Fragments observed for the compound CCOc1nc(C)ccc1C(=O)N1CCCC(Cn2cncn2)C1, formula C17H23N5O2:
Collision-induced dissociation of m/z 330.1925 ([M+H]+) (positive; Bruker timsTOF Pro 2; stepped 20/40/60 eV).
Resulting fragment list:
MZ=330.193 relInt=20 | MZ=302.162 relInt=4 | MZ=233.130 relInt=4
MZ=167.130 relInt=3 | MZ=164.072 relInt=100 | MZ=136.040 relInt=83
MZ=120.045 relInt=3 | MZ=108.045 relInt=11 | MZ=80.051 relInt=6
CCS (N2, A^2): 178.5
